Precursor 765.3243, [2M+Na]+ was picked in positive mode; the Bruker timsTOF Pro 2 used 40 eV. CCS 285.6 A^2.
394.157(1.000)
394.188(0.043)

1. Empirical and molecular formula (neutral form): C20H25N3O2S
